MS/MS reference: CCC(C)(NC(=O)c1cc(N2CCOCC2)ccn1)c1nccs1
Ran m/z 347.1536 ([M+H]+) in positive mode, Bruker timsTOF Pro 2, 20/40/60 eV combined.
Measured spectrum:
98.006=224, 125.030=127 = C6H7NS+, 140.053=999 = C7H10NS+, 142.049=53, 163.087=449 = C9H11N2O+, 208.108=722 = C10H14N3O2+, 347.154=291 = C17H23N4O2S+
